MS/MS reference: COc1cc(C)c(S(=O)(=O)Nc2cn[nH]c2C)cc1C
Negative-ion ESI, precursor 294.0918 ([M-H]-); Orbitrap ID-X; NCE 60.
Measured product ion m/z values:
  199.043:40 [C9H11O3S-]
  185.027:44 [C8H9O3S-]
  184.019:20
  173.071:26
  166.009:35
  162.092:57
  148.076:1000
  146.061:301
  136.052:231
  135.081:39 [C9H11O-]
  135.045:140
  121.065:94 [C8H9O-]
  120.058:160
  63.962:548 [O2S-]
